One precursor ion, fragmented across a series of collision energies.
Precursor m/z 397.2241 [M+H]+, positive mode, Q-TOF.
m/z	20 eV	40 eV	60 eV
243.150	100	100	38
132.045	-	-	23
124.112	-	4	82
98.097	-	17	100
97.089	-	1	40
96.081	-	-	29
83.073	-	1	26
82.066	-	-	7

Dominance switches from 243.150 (C15H19N2O+) to 98.097 (C6H12N+) across the collision energy range.
{"fragments": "243.150 C15H19N2O+, 132.045 C8H6NO+, 124.112 C8H14N+, 98.097 C6H12N+, 97.089 C6H11N+, 96.081 C6H10N+, 83.073 C5H9N+", "formula": "C22H28N4O3", "smiles": "c1(OCCCN2CCCCC2c2nnc(C3CCOCC3)o2)cccc(C#N)c1"}
